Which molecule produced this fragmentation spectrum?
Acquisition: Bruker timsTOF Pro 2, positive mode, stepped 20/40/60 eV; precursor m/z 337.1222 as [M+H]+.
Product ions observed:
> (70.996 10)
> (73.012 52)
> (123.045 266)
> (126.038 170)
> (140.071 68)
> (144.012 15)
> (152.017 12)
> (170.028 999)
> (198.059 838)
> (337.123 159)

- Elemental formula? C16H20N2O4S
- Elucidated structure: CCOC(=O)c1sc(C(C)NC(=O)c2ccc(CC)o2)nc1C
